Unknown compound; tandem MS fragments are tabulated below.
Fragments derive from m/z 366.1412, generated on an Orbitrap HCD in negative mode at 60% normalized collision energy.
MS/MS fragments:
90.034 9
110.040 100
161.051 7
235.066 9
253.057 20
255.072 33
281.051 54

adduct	[M-H]-
formula	C21H19F2N3O
smiles	O=C(c1cnc2ccc(F)cc2c1Nc1cccc(F)c1)N1CCCCC1
